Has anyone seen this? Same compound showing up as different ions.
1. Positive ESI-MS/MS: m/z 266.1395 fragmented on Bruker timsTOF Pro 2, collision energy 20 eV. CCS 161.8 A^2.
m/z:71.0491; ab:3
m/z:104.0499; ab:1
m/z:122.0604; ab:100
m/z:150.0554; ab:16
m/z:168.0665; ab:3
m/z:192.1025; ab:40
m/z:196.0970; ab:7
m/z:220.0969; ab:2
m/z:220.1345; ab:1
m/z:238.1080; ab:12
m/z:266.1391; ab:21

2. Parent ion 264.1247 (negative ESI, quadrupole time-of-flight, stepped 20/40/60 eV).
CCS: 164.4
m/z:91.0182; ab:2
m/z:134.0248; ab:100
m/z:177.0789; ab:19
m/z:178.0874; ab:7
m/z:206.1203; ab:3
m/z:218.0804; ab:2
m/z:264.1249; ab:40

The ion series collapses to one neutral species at 265.1322 from 266.1395 as [M+H]+; 265.1320 from 264.1247 as [M-H]-.
Proposed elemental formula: C14H19NO4. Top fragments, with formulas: from the [M+H]+ precursor, 238.1080 C12H16NO4+; 196.0970 C10H14NO3+; 192.1025 C11H14NO2+; 150.0554 C8H8NO2+; 122.0604 C7H8NO+. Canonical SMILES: CCOC(=O)COc1cccc(NC(=O)C(C)C)c1.
